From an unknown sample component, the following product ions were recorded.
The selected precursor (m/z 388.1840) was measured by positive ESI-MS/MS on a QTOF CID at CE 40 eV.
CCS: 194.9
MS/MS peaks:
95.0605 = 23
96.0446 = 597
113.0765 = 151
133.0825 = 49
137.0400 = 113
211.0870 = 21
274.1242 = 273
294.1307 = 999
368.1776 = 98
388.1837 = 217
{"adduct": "[M+H]+", "formula": "C21H23F2N3O2", "rdbe": "11", "smiles": "c1(CNC(=O)C2(C)CCC(F)(F)CC2)ccc(C(=O)Nc2ccncc2)cc1"}
